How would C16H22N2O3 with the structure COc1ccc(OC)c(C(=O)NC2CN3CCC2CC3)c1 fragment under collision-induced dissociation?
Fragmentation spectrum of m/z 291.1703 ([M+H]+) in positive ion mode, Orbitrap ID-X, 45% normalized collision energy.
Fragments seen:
55.0543:3[C4H7+] 56.0496:7[C3H6N+] 68.0495:5[C4H6N+] 79.0543:3[C6H7+] 80.0495:2[C5H6N+] 81.0699:12[C6H9+] 82.0652:20[C5H8N+] 93.0699:4[C7H9+] 108.0809:3[C7H10N+] 109.0887:8[C7H11N+] 110.0965:62[C7H12N+] 128.1071:6 151.0756:2 164.0707:3[C9H10NO2+] 165.0549:100[C9H9O3+] 291.1709:14[C16H23N2O3+]
